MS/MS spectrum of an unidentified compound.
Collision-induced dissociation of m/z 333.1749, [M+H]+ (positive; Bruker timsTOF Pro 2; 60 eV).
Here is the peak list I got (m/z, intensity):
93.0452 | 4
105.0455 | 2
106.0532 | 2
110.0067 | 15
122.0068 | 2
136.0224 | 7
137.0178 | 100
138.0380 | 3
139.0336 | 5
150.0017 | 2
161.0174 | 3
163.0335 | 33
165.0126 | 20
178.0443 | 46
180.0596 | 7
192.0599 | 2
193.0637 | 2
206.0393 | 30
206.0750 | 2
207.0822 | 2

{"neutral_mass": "332.1671", "precursor_ion": "C17H25N4OS+", "fragments": "206.0393 C9H8N3OS+; 180.0596 C8H10N3S+; 178.0443 C8H8N3S+; 163.0335 C8H7N2S+; 161.0174 C8H5N2S+", "formula": "C17H24N4OS", "rdbe": "8", "groups": "amide, aniline nitrogen, thiophene, pyrimidine", "smiles": "Cc1nc(N)c2c(C)c(C(=O)N3CC(C)CCCC3C)sc2n1"}
